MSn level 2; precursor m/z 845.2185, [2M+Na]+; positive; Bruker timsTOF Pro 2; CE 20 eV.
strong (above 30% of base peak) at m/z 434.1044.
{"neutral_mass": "411.1140", "formula": "C22H21NO5S"}
